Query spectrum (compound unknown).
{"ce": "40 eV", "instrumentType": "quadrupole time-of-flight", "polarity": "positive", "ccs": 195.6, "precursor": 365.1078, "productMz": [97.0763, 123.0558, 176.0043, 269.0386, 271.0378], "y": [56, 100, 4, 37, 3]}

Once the [M+H]+ adduct is accounted for, M = 365.1078 - 1.0073 = 364.1005 Da.
Accurate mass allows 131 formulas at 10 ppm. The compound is C19H16N4O2S (+3.1 ppm, 14 rings plus double bonds).
Subformula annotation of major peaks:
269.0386 C14H9N2O2S+, loss of C5H8N2
176.0043 C8H4N2OS+, loss of C11H13N2O
123.0558 C6H7N2O+, loss of C13H10N2OS
97.0763 C5H9N2+, loss of C14H8N2O2S
These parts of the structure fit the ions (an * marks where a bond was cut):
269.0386 *C(=O)Nc1nc2ccc(Oc3ccccc3)cc2s1
176.0043 *C(=O)Nc1nc2ccc(*)cc2s1
123.0558 *C(=O)c1cc(C)nn1C
97.0763 *c1cc(C)nn1C
We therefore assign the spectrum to Cc1cc(C(=O)Nc2nc3ccc(Oc4ccccc4)cc3s2)n(C)n1, a compound of formula C19H16N4O2S.
